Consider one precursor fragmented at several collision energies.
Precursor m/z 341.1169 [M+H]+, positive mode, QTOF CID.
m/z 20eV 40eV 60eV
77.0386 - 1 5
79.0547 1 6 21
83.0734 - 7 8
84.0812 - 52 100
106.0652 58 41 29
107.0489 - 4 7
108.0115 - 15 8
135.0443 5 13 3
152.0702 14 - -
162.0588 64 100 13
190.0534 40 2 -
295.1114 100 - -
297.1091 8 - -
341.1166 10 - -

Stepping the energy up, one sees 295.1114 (C14H19N2O3S+) lose its lead to 84.0812 (C5H10N+).
{"fragments": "295.1114 C14H19N2O3S+, 190.0534 C7H12NO3S+, 162.0588 C6H12NO2S+, 152.0702 C8H10NO2+, 135.0443 C8H7O2+, 108.0115 C2H6NO2S+, 106.0652 C7H8N+, 84.0812 C5H10N+", "formula": "C15H20N2O5S", "smiles": "CS(=O)(=O)N1CCCC(C(=O)NC(C(=O)O)c2ccccc2)C1"}
